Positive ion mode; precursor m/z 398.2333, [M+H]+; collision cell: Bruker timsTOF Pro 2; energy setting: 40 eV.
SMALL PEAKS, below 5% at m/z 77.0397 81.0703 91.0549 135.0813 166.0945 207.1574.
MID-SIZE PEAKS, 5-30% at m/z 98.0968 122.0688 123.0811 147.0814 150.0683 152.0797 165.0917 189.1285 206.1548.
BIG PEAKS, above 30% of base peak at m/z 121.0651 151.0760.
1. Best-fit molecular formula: C24H31NO4
2. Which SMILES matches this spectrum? COc1ccc(C2CCCCCN2C(=O)CCc2cc(OC)ccc2OC)cc1
